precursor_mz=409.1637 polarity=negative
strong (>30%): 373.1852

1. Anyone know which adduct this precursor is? [M+Cl]-
2. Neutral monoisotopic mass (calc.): 374.1940
3. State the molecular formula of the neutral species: C20H27FN4S
4. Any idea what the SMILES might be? CCN(CC)CCCC(C)Nc1c(C#N)c(SC)nc2ccc(F)cc12
5. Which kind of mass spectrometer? Orbitrap ID-X
6. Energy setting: 15% (normalized)
